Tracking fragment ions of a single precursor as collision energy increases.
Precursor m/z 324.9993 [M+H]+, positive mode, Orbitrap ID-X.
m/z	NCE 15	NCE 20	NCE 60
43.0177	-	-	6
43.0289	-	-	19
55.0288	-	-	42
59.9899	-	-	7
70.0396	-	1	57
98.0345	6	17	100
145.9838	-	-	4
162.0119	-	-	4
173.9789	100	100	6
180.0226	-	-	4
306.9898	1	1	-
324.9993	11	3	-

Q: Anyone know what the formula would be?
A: C10H8N6OS3
Q: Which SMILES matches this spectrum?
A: c1ccc(NC(=O)CSc2nnc(N)s2)c2nsnc12
